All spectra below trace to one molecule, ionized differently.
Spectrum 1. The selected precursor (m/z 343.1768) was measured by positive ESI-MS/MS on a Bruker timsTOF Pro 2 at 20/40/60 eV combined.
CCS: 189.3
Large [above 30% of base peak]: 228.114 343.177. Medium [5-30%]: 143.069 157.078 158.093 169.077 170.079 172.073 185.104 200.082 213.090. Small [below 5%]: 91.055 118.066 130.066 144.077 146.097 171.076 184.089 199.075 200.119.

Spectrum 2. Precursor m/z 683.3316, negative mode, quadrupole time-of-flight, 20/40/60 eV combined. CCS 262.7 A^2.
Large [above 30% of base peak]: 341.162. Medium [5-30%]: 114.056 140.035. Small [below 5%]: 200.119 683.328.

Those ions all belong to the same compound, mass 342.1695 from 343.1768 as [M+H]+; 342.1694 from 683.3316 as [2M-H]-.
Q: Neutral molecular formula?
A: C18H22N4O3
Q: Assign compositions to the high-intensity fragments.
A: from the [M+H]+ precursor, 228.114 C13H14N3O+, 200.082 C11H10N3O+, 169.077 C11H9N2+, 157.078 C10H9N2+, 91.055 C7H7+
Q: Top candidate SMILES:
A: CCc1c(NC(=O)NC2CC(C(=O)O)C2)cnn1-c1ccccc1C
